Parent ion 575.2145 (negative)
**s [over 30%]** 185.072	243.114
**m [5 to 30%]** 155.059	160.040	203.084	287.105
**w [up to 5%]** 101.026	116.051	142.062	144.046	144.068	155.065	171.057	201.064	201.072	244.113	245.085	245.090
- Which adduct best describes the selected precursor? [2M-H]-
- So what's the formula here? C15H16N2O4
- Output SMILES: O=C(O)CC1COCCN1C(=O)c1cccc2[nH]ccc12
- Instrument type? Bruker timsTOF Pro 2
- Collision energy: 60 eV
- Collision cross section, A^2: 226.2
